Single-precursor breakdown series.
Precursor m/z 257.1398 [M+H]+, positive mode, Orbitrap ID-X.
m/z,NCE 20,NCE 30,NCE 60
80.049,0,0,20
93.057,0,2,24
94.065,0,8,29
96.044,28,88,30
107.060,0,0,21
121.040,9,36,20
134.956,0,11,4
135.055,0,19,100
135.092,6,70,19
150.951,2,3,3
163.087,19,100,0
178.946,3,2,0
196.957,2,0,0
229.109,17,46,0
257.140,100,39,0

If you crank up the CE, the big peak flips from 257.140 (C14H17N4O+) to 135.055 (C7H7N2O+).
Product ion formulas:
229.109 C12H13N4O+, 163.087 C9H11N2O+, 135.092 C8H11N2+, 135.055 C7H7N2O+, 121.040 C6H5N2O+, 107.060 C6H7N2+, 93.057 C6H7N+, 80.049 C5H6N+
Based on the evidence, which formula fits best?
C14H16N4O
Resolved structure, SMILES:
Cn1ncc(C2CCC2)c1C(=O)Nc1ccncc1
